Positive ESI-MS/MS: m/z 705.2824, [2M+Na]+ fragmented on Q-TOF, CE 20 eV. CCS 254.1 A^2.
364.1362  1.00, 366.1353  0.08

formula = C17H24FNO3S
